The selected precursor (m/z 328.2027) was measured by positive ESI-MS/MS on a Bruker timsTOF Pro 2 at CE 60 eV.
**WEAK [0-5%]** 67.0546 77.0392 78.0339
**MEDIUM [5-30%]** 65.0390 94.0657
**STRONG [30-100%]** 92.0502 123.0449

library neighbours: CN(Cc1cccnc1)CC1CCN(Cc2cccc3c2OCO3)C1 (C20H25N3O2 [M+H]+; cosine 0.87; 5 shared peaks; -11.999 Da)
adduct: [M+H]+
formula: C19H25N3O2
smiles: Cc1cc(C)c(C(=O)N2CCC(CN(C)Cc3cccnc3)C2)o1
name: {[1-(3,5-dimethylfuran-2-carbonyl)pyrrolidin-3-yl]methyl}(methyl)[(pyridin-3-yl)methyl]amine
